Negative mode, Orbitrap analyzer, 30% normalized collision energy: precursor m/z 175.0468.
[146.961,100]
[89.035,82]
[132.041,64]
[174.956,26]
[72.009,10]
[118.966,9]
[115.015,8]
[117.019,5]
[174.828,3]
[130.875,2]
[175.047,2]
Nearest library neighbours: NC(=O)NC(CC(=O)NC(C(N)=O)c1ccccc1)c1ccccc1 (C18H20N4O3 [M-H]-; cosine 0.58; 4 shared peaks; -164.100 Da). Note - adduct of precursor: [M-H]-. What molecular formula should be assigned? C4H8N4O4. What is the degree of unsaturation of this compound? 3.
